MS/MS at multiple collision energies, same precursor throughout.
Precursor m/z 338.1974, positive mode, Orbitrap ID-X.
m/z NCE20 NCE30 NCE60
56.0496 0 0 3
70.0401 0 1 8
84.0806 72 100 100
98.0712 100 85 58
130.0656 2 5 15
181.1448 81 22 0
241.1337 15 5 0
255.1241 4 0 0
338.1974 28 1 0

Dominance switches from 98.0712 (C4H8N3+) to 84.0806 (C5H10N+) across the collision energy range.
ADDUCT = [M+H]+
FORMULA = C19H23N5O
SMILES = CCn1cnnc1C1CCCCN1C(=O)Cc1c[nH]c2ccccc12
NAME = 1-[2-(4-ETHYL-4H-1,2,4-TRIAZOL-3-YL)PIPERIDIN-1-YL]-2-(1H-INDOL-3-YL)ETHAN-1-ONE
